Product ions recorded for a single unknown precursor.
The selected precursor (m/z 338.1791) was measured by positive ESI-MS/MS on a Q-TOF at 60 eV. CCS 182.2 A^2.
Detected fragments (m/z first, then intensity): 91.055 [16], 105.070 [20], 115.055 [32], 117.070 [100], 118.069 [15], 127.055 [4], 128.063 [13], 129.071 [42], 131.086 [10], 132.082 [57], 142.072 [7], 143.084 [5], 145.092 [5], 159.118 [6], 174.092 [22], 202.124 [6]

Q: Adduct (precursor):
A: [M+H]+
Q: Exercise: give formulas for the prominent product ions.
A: 174.092 C11H12NO+; 132.082 C9H10N+; 129.071 C10H9+; 128.063 C10H8+; 117.070 C9H9+; 115.055 C9H7+; 105.070 C8H9+; 91.055 C7H7+
Q: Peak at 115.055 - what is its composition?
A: C9H7+
Q: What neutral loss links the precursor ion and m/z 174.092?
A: C7H16O2S
Q: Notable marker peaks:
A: 91.055 = benzyl/tropylium
Q: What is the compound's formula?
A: C18H27NO3S
Q: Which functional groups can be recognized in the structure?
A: amide; benzene ring
Q: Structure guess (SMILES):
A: CCCC1c2ccccc2CCN1C(=O)CS(=O)(=O)C(C)(C)C
